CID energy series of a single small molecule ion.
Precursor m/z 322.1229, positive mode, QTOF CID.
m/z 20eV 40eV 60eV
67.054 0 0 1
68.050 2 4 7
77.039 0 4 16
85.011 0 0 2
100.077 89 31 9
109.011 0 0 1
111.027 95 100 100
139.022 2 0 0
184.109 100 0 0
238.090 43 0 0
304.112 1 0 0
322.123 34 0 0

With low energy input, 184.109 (C8H14N3O2+) is the prominent product ion; with high energy input, 111.027 (C6H7S+) is.
{"adduct": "[M+H]+", "fragments": "238.090 C12H16NO2S+; 184.109 C8H14N3O2+; 111.027 C6H7S+; 100.077 C5H10NO+", "formula": "C15H19N3O3S", "smiles": "COC1CC(c2nc(C)no2)N(C(=O)C(C)c2ccsc2)C1"}
